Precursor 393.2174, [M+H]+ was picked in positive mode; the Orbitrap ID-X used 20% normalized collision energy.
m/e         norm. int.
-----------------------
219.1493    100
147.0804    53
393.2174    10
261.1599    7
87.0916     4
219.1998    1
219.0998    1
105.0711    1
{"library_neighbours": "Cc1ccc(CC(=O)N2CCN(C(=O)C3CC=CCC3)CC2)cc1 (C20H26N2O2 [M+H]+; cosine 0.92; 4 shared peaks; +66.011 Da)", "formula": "C24H28N2O3", "precursor_ion": "C24H29N2O3+", "smiles": "COc1cccc2c1C(C(=O)N1CCN(C(=O)Cc3ccccc3C)CC1)CC2"}
